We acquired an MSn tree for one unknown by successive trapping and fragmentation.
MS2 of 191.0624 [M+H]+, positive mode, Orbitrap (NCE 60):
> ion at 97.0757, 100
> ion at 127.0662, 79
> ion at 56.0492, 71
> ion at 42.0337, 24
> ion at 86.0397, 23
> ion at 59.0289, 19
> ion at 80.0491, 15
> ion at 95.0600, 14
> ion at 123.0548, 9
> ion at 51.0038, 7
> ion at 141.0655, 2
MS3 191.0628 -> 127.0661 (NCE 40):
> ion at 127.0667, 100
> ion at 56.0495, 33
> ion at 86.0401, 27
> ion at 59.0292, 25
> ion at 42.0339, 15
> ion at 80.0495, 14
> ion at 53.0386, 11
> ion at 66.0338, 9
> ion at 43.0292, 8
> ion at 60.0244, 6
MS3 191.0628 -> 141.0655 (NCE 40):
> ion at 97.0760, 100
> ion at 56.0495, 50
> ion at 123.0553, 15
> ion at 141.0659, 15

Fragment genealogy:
C7H9F2N2O2+ -(CHFO2)-> C6H8FN2+
C7H9F2N2O2+ -(CF2)-> C6H9N2O2+
Molecular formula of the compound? C7H8F2N2O2. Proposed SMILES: Cc1nn(C)c(C(F)F)c1C(=O)O. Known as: 5-(difluoromethyl)-1,3-dimethyl-1H-pyrazole-4-carboxylic acid.
